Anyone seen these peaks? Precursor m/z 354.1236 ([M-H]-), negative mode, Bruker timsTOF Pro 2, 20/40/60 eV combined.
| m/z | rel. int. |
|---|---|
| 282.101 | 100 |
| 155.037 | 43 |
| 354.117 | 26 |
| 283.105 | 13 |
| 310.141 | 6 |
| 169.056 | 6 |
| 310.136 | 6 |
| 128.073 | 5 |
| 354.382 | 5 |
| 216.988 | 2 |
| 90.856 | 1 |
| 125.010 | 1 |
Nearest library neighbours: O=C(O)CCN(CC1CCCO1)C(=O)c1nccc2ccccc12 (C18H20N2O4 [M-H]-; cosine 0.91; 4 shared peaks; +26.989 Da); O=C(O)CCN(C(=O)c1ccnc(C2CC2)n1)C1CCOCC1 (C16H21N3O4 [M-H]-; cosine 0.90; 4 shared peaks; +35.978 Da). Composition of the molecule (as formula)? C16H22ClN3O4. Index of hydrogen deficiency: 7. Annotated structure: CC(C)c1ncc(Cl)c(C(=O)N(CCC(=O)O)C2CCOCC2)n1.
